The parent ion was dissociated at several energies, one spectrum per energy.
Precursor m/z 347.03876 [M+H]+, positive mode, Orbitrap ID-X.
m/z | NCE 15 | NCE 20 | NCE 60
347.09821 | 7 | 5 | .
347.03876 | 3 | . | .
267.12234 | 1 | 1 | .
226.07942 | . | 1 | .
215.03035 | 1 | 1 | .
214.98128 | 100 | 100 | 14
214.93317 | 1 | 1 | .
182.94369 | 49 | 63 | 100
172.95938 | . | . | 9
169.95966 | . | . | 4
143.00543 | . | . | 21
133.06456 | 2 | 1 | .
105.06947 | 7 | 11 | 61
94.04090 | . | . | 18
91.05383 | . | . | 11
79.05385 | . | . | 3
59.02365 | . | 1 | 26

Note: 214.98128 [C7H8BrN2O+] is the top peak at low CE, replaced by 182.94369 [C7H4BrO+] once the energy is high.
{"fragments": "214.98128 C7H8BrN2O+, 182.94369 C7H4BrO+, 105.06947 C8H9+, 91.05383 C7H7+, 59.02365 CH3N2O+", "formula": "C16H15BrN2O2", "smiles": "O=C(CCc1ccccc1)NNC(=O)c1ccccc1Br"}
